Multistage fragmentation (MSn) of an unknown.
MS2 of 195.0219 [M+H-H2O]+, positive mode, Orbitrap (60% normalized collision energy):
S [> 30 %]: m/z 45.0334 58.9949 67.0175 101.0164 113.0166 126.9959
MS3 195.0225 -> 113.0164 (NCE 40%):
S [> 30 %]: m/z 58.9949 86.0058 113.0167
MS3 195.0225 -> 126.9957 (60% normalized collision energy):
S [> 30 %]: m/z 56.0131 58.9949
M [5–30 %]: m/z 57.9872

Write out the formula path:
C8H7N2O2S+ -(C4H2O2)-> C4H5N2S+
C8H7N2O2S+ -(C4H4O)-> C4H3N2OS+
Write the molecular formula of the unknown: C8H8N2O3S. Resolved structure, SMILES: O=C1CC(C(=O)O)CN1c1nccs1.
